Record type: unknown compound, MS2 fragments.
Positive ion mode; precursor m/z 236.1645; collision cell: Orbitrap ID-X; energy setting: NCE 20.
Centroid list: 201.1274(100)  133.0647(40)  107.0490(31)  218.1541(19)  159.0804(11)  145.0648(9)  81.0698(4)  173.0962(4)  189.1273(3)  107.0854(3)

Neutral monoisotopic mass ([M+H]+): 236.1645 - 1.0073 = 235.1572 Da
Tolerance 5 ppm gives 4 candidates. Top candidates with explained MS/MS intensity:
C14H21NO2 0.0 ppm, 45%
C7H21N7S -2.9 ppm, 2%
C9H22ClN5 +3.6 ppm, 2%
Result: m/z 133.0647 explained (C9H9O+, C14H21NO2); not explained (C7H21N7S).
Scoring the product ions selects C14H21NO2 (mass error 0.0 ppm, RDBE 5).
Fragment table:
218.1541 C14H20NO+, loss of water (H2O)
201.1274 C14H17O+, loss of H5NO
159.0804 C11H11O+, loss of C3H11NO
145.0648 C10H9O+, loss of C4H13NO
133.0647 C9H9O+, loss of C5H13NO
107.0490 C7H7O+, loss of C7H15NO
81.0698 C6H9+, loss of C8H13NO2
Cleavage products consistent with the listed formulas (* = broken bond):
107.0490 *C(*)c1ccc(O)cc1
81.0698 *C1(*)CCCCC1
Chemical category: Organic oxygen compounds > Organooxygen compounds > Alcohols and polyols
The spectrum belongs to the C14H21NO2 compound c1(C(CN)C2(O)CCCCC2)ccc(O)cc1.
Stereochemistry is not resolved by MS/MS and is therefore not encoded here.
